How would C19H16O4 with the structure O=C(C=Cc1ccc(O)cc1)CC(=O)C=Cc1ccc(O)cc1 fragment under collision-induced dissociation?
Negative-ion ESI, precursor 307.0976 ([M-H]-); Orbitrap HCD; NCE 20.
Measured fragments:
119.0501 100 C8H7O-
143.0501 63 C10H7O-
145.0294 12 C9H5O2-
187.0397 54 C11H7O3-
307.0963 10 C19H15O4-
